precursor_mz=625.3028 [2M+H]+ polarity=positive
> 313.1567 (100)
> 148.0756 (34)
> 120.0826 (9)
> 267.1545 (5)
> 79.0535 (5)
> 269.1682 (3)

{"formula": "C18H20N2O3", "diagnostic_ions": "120.0826 = phenylalanine immonium", "smiles": "CN(C)c1cccc(C(=O)NC(Cc2ccccc2)C(=O)O)c1", "instrument": "Bruker timsTOF Pro 2", "collision_energy": "stepped 20/40/60 eV", "ccs": "242.0"}
